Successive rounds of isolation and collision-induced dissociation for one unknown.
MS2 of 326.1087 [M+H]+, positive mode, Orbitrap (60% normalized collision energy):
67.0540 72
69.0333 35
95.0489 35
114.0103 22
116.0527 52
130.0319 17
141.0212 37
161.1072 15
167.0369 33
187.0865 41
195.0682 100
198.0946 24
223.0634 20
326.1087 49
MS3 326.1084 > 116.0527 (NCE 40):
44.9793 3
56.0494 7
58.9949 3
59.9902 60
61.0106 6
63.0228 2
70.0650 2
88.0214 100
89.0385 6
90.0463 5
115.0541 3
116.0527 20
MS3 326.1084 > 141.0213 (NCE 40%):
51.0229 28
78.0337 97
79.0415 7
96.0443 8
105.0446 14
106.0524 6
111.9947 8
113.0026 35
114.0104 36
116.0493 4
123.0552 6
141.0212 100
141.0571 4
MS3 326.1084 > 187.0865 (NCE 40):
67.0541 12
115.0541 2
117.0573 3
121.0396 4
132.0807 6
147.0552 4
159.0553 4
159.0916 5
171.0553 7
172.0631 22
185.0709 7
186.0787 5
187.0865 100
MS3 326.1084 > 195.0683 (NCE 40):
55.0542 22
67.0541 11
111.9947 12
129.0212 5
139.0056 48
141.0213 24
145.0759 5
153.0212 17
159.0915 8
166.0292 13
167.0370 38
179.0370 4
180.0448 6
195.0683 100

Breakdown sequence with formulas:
C15H21ClN3OS+ -(C10H11ClN2O)-> C5H10NS+
C15H21ClN3OS+ -(C9H15NOS)-> C6H6ClN2+
C15H21ClN3OS+ -(C4H10ClNS)-> C11H11N2O+
C15H21ClN3OS+ -(C5H9NOS)-> C10H12ClN2+
formula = C15H20ClN3OS
smiles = O=C(C1CCCN(c2ccncc2Cl)C1)N1CCSCC1
